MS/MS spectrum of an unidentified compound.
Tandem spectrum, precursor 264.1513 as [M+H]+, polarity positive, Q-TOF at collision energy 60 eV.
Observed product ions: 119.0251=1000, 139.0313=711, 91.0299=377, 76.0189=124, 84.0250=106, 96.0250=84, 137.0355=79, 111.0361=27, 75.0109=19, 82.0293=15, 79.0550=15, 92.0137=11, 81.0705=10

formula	C14H18FN3O
smiles	O=C(Nc1ccc(F)nc1)N1CCC(C2CCC2)C1
